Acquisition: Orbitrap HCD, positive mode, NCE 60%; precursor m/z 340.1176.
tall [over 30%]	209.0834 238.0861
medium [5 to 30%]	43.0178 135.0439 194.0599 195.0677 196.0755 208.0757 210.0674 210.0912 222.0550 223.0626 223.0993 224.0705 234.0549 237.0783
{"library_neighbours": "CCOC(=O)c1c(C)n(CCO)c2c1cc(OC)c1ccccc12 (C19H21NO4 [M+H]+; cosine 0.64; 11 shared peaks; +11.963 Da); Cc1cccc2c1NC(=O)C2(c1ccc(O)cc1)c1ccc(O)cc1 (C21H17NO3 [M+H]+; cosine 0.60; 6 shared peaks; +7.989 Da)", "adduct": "[M+H]+", "formula": "C19H17NO5", "smiles": "COc1ccc(-c2noc(CC(=O)O)c2-c2ccc(OC)cc2)cc1", "name": "mofezolac"}
